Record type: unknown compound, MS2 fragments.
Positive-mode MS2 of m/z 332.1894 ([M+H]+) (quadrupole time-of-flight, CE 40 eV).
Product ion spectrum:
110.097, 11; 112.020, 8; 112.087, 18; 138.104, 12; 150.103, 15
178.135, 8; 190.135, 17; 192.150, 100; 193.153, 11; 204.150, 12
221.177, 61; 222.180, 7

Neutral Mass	331.1808
Precursor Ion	C17H23FN5O+
Fragments	112.087 C5H10N3+; 112.020 C5H3FNO+; 110.097 C7H12N+
Formula	C17H22FN5O
Rdbe	9
Groups	amide; pyrrolidine; aryl fluoride
Smiles	CC(C)c1n[nH]c(C2CN(C(=O)c3cc(F)c[nH]3)CC2C2CC2)n1
